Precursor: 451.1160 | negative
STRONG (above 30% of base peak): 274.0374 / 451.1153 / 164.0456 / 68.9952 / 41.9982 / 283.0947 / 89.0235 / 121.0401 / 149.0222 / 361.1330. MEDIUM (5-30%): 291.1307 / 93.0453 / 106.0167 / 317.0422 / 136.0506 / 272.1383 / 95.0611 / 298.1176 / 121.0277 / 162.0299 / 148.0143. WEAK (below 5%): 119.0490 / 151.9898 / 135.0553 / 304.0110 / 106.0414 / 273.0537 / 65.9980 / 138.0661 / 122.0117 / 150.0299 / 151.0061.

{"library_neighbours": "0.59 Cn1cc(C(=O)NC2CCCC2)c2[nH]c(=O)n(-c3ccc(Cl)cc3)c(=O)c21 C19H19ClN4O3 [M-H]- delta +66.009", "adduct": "[M-H]-", "neutral_mass": "452.1251", "candidate_formulas": "C14H20ClF3N10S (-0.2 ppm), C13H21FN8O7S (-1.1 ppm), C20H23F2N4O2PS (-3.2 ppm), C23H21ClN4O4 (-4.1 ppm); 160 CHNOPSFCl formulas within 5 ppm", "formula": "C23H21ClN4O4", "fragments": "274.0374 C13H9ClN3O2-, 164.0456 C7H6N3O2-, 41.9982 CNO-", "rdbe": "15", "groups": "amide, methoxy, benzene ring, pyrimidine, aryl chloride", "smiles": "COc1ccccc1CCNC(=O)c1cn(C)c2c(=O)n(-c3ccc(Cl)cc3)c(=O)[nH]c12", "instrument": "Orbitrap ID-X, MSn scans merged into one pseudo-MS2", "collision_energy": "stepped or merged NCE 20/40/45/60"}
